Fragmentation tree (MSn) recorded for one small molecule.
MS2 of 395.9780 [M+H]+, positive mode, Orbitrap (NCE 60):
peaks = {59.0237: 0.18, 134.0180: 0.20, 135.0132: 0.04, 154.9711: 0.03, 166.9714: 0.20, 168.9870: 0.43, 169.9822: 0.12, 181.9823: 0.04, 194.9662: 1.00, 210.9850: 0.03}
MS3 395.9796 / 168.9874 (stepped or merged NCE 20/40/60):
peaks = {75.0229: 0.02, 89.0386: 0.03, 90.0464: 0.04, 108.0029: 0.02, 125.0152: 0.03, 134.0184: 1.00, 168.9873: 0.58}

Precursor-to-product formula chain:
C16H12Cl2N3OS2+, minus C8H6ClN3OS gives C8H6ClS+
Identify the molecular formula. C16H11Cl2N3OS2
Connectivity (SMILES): O=C(NNC(=S)Nc1ccc(Cl)cc1)c1sc2ccccc2c1Cl
Assigned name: 1-[(3-chloro-1-benzothiophene-2-carbonyl)amino]-3-(4-chlorophenyl)thiourea
